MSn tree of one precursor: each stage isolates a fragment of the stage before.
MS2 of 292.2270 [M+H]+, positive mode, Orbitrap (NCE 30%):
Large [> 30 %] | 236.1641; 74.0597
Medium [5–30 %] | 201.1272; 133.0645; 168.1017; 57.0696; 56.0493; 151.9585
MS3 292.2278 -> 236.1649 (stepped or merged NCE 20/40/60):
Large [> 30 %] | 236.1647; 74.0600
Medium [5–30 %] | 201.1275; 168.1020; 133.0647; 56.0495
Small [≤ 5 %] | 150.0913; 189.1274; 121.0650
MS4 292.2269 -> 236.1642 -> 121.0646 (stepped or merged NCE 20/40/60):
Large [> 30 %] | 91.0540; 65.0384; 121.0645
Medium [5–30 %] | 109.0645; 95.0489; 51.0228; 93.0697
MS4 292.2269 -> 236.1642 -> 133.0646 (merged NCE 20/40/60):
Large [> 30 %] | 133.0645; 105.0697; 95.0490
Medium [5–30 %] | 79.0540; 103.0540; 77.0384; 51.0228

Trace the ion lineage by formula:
C18H30NO2+ -(C4H8)-> C14H22NO2+ -(C6H13NO)-> C8H9O+
C18H30NO2+ -(C4H8)-> C14H22NO2+ -(C5H13NO)-> C9H9O+
- State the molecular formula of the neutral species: C18H29NO2
- What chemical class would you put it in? Benzenoids > Phenol ethers
- Report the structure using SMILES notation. CC(C)(C)NCC(O)COc1ccccc1C1CCCC1
- Which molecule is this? penbutolol
